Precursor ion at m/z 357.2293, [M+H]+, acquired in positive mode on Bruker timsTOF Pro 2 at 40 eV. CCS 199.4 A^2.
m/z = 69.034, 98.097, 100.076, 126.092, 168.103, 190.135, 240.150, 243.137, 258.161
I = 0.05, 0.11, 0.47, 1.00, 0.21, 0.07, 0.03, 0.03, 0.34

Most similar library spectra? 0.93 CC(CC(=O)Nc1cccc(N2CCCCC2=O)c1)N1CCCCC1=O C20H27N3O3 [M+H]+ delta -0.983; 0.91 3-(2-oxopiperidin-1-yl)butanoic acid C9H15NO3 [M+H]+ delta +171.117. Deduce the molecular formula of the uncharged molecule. C20H28N4O2. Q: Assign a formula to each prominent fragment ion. 258.161 C15H20N3O+, 168.103 C9H14NO2+, 126.092 C7H12NO+, 100.076 C5H10NO+, 98.097 C6H12N+. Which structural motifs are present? amide; lactam; benzene ring; imidazole. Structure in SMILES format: CC(CC(=O)Nc1ccc2[nH]c(C(C)(C)C)nc2c1)N1CCCCC1=O.
